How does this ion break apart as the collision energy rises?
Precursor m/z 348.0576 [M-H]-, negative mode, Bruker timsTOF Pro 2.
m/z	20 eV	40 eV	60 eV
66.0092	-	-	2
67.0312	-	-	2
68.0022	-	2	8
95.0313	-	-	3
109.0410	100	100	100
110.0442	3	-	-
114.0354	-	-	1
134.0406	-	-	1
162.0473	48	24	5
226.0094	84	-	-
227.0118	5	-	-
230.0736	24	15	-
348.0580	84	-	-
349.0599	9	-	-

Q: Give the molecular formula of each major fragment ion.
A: 226.0094 C8H5FN3O2S-; 162.0473 C8H5FN3-; 109.0410 C5H5N2O-
Q: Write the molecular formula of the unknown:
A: C14H12FN5O3S
Q: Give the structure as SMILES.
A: n1nc(S(=O)(=O)Cc2noc(C3CC3)n2)[nH]c1-c1ccccc1F
Q: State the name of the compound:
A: 5-cyclopropyl-3-({[5-(2-fluorophenyl)-4H-1,2,4-triazol-3-yl]sulfonyl}methyl)-1,2,4-oxadiazole
